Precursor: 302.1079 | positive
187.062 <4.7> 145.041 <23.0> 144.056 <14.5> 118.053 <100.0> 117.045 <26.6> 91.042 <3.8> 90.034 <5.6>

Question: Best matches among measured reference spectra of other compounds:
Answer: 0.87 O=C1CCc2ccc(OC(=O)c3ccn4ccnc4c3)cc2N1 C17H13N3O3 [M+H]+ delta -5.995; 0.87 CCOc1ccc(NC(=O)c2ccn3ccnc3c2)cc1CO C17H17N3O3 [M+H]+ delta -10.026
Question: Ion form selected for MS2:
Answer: [M+H]+
Question: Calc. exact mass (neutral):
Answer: 301.0997
Question: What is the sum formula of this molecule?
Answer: C14H15N5OS
Question: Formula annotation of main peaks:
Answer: 145.041 C8H5N2O+, 144.056 C8H6N3+, 118.053 C7H6N2+, 117.045 C7H5N2+
Question: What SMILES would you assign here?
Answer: CC(C)(C)c1nsc(NC(=O)c2ccc3[nH]cnc3c2)n1
Question: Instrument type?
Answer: Bruker timsTOF Pro 2
Question: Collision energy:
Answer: 60 eV
